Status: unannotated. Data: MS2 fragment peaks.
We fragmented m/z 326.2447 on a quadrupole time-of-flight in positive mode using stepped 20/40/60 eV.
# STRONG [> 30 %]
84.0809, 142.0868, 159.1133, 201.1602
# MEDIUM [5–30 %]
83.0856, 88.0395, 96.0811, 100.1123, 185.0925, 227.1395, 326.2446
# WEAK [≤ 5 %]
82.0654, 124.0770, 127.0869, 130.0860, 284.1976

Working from [M+H]+: M = 326.2447 - 1.0073 = 325.2374 Da.
10 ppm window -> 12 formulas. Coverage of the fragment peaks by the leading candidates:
C17H31N3O3 +2.7 ppm, 99%
C11H32N7O2P +5.9 ppm, 75%
C10H28FN9O2 +7.5 ppm, 75%
The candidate C17H31N3O3 wins on explained fragment intensity; error +2.7 ppm, RDBE 4.
With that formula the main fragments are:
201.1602 C10H21N2O2+, loss of C7H11NO
185.0925 C8H13N2O3+, loss of C9H19N
159.1133 C7H15N2O2+, loss of C10H17NO
142.0868 C7H12NO2+, loss of C10H20N2O
100.1123 C6H14N+, loss of C11H18N2O3
96.0811 C6H10N+, loss of C11H22N2O3
88.0395 C3H6NO2+, loss of C14H26N2O
84.0809 C5H10N+, loss of C12H22N2O3; tetrahydropyridinium (piperidine type)
83.0856 C6H11+, loss of C11H21N3O3
Identified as CC(C)OCC(=O)N1CCC(NC(=O)NC2CCCCC2)CC1 (molecular formula C17H31N3O3).
